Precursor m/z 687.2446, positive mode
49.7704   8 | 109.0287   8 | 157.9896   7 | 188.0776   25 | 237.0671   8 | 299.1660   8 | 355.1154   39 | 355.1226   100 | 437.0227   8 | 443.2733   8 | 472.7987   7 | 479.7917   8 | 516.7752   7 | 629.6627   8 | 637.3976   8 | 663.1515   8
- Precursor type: [2M+Na]+
- Neutral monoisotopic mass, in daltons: 332.1273
- MolecularFormula: C19H16N4O2
- IHD? 14
- Name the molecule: isoquinolin-7-yl 2,5,7-trimethylpyrazolo[1,5-a]pyrimidine-3-carboxylate
- Write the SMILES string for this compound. Cc1cc(C)n2nc(C)c(C(=O)Oc3ccc4ccncc4c3)c2n1
- Instrument: Bruker timsTOF Pro 2
- Which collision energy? 60 eV
- CCS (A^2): 247.8
